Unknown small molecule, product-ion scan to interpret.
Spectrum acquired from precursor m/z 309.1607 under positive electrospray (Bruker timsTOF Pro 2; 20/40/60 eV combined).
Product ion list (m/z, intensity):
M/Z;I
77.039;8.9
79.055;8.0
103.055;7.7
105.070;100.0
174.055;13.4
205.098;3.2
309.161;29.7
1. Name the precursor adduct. [M+H]+
2. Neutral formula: C19H20N2O2
3. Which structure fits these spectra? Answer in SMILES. Cc1ccc(CN(C)C(=O)c2ccc3c(c2)CCC(=O)N3)cc1
